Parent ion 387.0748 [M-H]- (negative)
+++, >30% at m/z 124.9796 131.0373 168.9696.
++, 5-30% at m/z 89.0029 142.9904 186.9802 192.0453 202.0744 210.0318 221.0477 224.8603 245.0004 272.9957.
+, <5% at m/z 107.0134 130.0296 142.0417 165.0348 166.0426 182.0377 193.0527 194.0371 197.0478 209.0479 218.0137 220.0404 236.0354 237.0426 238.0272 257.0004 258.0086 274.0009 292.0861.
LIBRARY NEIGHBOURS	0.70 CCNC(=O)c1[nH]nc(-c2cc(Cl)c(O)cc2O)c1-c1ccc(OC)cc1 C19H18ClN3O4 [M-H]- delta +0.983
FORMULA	C19H17ClN2O5
GROUPS	amide; phenol; methoxy; benzene ring; aryl chloride
SMILES	CCNC(=O)c1noc(-c2cc(Cl)c(O)cc2O)c1-c1ccc(OC)cc1
INSTRUMENT	Orbitrap ID-X
COLLISION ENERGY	NCE 60%
